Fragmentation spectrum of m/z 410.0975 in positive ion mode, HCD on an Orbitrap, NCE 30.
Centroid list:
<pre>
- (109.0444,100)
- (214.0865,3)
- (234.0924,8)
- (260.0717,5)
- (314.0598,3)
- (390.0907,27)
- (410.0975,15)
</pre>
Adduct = [M+H]+
Formula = C21H16FN3O3S
Groups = amide; benzene ring; pyridine; thiazole; aryl fluoride
Smiles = N(C(=O)c1cc(=O)c(OCc2ccc(F)cc2)cn1C)c1nc2ccccc2s1
